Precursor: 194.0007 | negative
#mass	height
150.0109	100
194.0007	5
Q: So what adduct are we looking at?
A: [M-H]-
Q: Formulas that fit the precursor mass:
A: C7H2FN3O3 (-0.2 ppm), C4H7Cl2N5 (+0.6 ppm), C5H4F3N3S (+0.9 ppm), C8H6NO3P (-2.8 ppm), C9H6ClNO2 (-3.7 ppm)
Q: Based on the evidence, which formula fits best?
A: C9H6ClNO2
Q: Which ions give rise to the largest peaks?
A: 150.0109 C8H5ClN-
Q: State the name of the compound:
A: 5-Chloroindole-2-carboxylic acid
Q: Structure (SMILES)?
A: O=C(O)c1cc2cc(Cl)ccc2[nH]1
Q: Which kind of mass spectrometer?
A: Orbitrap ID-X
Q: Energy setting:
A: NCE 20
